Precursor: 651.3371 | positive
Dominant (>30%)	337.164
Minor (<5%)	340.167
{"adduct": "[2M+Na]+", "formula": "C17H22N4O2", "precursor_ion": "C34H44N8NaO4+", "instrument": "Bruker timsTOF Pro 2", "collision_energy": "stepped 20/40/60 eV", "ccs": "245.9"}
